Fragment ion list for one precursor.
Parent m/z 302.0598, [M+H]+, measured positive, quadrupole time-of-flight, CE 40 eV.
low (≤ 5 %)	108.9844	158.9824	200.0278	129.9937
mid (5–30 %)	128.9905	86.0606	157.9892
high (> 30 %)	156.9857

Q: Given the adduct [M+H]+, what is the neutral mass? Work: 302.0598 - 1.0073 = 301.0525 Da.
Elemental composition C13H13ClFNO4 (+2.7 ppm, RDBE 7), picked from 54 formulas within 10 ppm.
So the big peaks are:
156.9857 C7H3ClFO+, loss of C6H11NO3
128.9905 C6H3ClF+, loss of C7H11NO4
86.0606 C4H8NO+, loss of C9H6ClFO3
Cleavage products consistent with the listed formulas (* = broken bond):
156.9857 *C(=O)c1ccc(F)c(Cl)c1
128.9905 *c1ccc(F)c(Cl)c1
86.0606 *C1COCCN1*
We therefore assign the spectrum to O=C(O)CC1COCCN1C(=O)c1ccc(F)c(Cl)c1, a compound of formula C13H13ClFNO4.
